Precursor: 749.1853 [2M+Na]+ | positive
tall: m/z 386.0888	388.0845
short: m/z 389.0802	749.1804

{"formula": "C17H18ClN3O4", "rdbe": "10", "instrument": "Bruker timsTOF Pro 2", "collision_energy": "20 eV", "ccs": "272.7"}
